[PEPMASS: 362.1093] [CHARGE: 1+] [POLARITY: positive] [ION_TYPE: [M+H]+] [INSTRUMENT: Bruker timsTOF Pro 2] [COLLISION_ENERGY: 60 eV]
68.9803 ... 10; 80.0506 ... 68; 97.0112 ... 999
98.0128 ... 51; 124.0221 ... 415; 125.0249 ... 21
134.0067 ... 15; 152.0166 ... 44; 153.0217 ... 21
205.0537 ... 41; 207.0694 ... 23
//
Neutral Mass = 361.1016
Precursor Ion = C18H21ClN3OS+
Fragments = 205.0537 C11H10ClN2+, 152.0166 C7H6NOS+, 124.0221 C6H6NS+
Formula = C18H20ClN3OS
Rdbe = 10
Groups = amide; aniline nitrogen; benzene ring; piperidine; thiazole; aryl chloride
Smiles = O=C(Nc1cc(Cl)ccc1N1CCCCC1)c1scnc1C1CC1
Name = N-[5-chloro-2-(piperidin-1-yl)phenyl]-4-cyclopropyl-1,3-thiazole-5-carboxamide
